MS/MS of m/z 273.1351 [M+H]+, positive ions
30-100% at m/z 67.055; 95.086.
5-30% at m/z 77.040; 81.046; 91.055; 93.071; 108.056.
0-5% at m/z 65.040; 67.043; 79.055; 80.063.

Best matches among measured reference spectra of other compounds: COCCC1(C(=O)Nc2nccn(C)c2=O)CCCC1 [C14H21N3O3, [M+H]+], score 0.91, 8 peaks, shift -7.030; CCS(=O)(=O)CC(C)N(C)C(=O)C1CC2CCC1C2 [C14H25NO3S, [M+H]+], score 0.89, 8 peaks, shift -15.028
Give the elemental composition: C14H16N4O2
Functional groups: amide
Suggested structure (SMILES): NC(=O)c1c[nH]c(-c2noc(C3CC4CCC3C4)n2)c1
Instrument: Bruker timsTOF Pro 2
Energy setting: 60 eV
Collision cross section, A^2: 175.3
